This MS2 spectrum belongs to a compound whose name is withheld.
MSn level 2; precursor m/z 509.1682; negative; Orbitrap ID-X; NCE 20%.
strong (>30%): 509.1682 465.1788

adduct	[M-H]-
neutral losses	CO2 (carbon dioxide) to 465.1788
formula	C28H25F3N2O4
smiles	OC(=O)C1CN(CC#Cc2cc(F)cc(F)c2F)CCC1CCC(=O)c1ccnc2ccc(OC)cc12
